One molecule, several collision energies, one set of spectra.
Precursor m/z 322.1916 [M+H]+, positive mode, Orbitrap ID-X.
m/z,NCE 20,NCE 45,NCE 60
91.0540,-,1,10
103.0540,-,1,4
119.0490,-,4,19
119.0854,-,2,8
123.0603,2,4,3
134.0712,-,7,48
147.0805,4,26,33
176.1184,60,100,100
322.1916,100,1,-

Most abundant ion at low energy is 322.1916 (C20H24N3O+); at high energy it is 176.1184 (C10H14N3+).
Formula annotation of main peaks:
176.1184 C10H14N3+, 147.0805 C10H11O+, 134.0712 C7H8N3+, 119.0490 C8H7O+
Suggest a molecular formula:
C20H23N3O
Candidate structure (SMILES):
C=CCc1cccc(CNc2nc3ccccc3n2CCC)c1O
